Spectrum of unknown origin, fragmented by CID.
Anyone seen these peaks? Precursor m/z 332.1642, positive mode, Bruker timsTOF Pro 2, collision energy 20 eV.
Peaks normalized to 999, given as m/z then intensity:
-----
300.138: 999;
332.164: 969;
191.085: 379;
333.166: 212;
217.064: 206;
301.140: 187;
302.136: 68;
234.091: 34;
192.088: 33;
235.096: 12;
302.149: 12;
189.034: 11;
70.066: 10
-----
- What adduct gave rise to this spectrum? [M+H]+
- Monoisotopic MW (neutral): 331.1566
- Any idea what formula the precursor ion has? C14H26N3O4S+
- Annotate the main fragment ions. 300.138 C13H22N3O3S+, 217.064 C8H13N2O3S+, 191.085 C7H15N2O2S+
- Suggest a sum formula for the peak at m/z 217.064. C8H13N2O3S+
- Losses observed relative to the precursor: CH4O (methanol) to 300.138
- Formula: C14H25N3O4S
- Anyone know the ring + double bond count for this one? 4
- Substructures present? methoxy; sulfonamide; urea; pyrrolidine
- Structure, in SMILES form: COC1CCCC1NC(=O)N1CCC(N2CCCS2(=O)=O)C1
